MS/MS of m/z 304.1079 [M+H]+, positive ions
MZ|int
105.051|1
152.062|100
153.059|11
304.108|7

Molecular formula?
C13H13F4N3O
Proposed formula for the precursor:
C13H14F4N3O+
Tentative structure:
CC(C)(CC(=O)Nc1n[nH]c2cc(F)ccc12)C(F)(F)F
Instrument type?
Bruker timsTOF Pro 2
Collision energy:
20 eV
CCS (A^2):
162.4
